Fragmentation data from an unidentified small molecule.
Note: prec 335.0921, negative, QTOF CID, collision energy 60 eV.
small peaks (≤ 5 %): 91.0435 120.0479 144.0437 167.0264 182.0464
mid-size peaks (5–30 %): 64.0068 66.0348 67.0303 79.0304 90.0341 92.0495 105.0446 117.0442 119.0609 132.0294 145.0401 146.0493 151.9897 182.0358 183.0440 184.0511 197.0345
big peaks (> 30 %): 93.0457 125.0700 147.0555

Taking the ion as [M-H]-, the neutral mass is 335.0921 + 1.0073 = 336.0994 Da.
Elemental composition C15H17ClN4O3 (+1.4 ppm, RDBE 9), picked from 92 formulas within 10 ppm.
Candidate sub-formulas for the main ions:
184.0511 C10H6N3O-, loss of C5H10ClNO2
147.0555 C8H7N2O-, loss of C7H9ClN2O2
125.0700 C6H9N2O-, loss of C9H7ClN2O2
119.0609 C7H7N2-, loss of C8H9ClN2O3
93.0457 C5H5N2-, loss of C10H11ClN2O3
92.0495 C6H6N-, loss of C9H10ClN3O3
66.0348 C4H4N-, loss of C11H12ClN3O3
Possible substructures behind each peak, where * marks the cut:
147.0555 *Nc1ccc(*)c(C(=O)NC)c1
125.0700 *c1cnn(CCOC)c1
93.0457 *CCn1cc(*)cn1
With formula C15H17ClN4O3, the structure that explains the spectrum is CNC(=O)c1cc(NC(=O)c2cnn(CCOC)c2)ccc1Cl.
